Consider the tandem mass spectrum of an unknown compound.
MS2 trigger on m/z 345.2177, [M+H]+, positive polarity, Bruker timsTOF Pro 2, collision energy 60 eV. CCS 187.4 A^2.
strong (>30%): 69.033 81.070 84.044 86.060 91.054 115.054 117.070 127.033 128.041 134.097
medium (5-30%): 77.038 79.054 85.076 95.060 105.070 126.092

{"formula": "C20H28N2O3", "smiles": "CC1COC(c2ccccc2)C(C)N1C(=O)CCCNC(=O)C1CC1"}
